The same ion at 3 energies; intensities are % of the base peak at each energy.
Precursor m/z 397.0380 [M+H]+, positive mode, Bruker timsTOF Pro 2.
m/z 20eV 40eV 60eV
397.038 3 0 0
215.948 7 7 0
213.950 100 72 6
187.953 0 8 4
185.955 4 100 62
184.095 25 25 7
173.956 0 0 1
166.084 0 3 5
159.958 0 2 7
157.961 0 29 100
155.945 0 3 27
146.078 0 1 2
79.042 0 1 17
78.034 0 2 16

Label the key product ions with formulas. 213.950 C7H5BrNO2+, 185.955 C6H5BrNO+, 184.095 C7H13F3NO+, 155.945 C5H3BrN+, 79.042 C5H5N+. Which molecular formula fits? C14H16BrF3N2O3. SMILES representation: O=C(Cn1cc(Br)ccc1=O)N1CCCC(O)(C(F)(F)F)CC1.
